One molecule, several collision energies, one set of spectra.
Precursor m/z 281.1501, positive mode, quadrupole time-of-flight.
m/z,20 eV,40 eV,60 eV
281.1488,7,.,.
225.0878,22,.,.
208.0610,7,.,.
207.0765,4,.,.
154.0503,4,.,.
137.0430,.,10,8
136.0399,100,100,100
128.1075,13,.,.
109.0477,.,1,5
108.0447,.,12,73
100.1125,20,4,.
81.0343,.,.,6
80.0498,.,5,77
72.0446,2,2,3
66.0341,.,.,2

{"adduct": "[M+H]+", "fragments": "225.0878 C10H13N2O4+; 136.0399 C7H6NO2+; 128.1075 C7H14NO+; 108.0447 C6H6NO+; 100.1125 C6H14N+; 80.0498 C5H6N+", "formula": "C14H20N2O4", "smiles": "Cc1ccc(C(=O)OC(C)C(=O)NC(C)(C)C)c(=O)[nH]1"}
